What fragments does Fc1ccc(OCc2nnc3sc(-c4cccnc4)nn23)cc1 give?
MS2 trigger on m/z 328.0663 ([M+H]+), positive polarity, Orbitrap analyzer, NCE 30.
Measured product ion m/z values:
major [over 30%]: m/z 83.9898; 217.0416
moderate [5 to 30%]: m/z 216.0338; 328.0665
